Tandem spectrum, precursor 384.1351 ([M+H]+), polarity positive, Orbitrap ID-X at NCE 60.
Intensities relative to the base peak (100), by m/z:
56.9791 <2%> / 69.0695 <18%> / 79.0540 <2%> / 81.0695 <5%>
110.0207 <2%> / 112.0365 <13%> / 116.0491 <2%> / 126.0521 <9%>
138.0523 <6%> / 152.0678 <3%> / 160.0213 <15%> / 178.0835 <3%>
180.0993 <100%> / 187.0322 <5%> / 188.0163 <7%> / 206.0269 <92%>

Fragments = 180.0993 C8H13F3N+; 160.0213 C9H6NS+; 69.0695 C5H9+
Formula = C18H20F3N3OS
Smiles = O=C(NCC1CCN(CC(F)(F)F)CC1)c1csc(-c2ccccc2)n1
